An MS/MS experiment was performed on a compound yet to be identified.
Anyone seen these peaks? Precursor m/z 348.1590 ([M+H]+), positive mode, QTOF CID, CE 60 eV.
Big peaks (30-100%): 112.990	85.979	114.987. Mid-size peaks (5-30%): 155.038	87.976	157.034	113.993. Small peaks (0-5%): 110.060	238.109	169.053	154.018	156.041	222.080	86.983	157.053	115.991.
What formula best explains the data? C17H22ClN5O. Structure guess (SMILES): Cc1cnn(CC2CCCN2C(=O)c2nc(C(C)C)ncc2Cl)c1.
